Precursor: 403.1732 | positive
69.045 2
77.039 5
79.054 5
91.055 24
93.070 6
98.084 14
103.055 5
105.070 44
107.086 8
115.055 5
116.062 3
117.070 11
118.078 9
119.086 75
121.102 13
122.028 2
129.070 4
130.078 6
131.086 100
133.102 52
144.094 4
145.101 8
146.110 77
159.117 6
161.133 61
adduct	[M+H]+
neutral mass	402.1647
candidate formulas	C18H34Cl2FO2P (+0.4 ppm), C14H29F2N4O3PS (-1.7 ppm), C21H21F3N4O (-2.0 ppm), C18H30N2O4S2 (+3.0 ppm), C16H19FN10O2 (-4.3 ppm); 130 CHNOPSFCl formulas within 10 ppm
formula	C18H30N2O4S2
diagnostic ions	77.039 = phenyl
groups	sulfonamide; benzene ring
name	1-(4-tert-butyl-2,6-dimethylbenzenesulfonyl)-4-methanesulfonyl-1,4-diazepane
smiles	Cc1cc(C(C)(C)C)cc(C)c1S(=O)(=O)N1CCCN(S(C)(=O)=O)CC1
instrument	Bruker timsTOF Pro 2
collision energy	60 eV
ccs	190.8
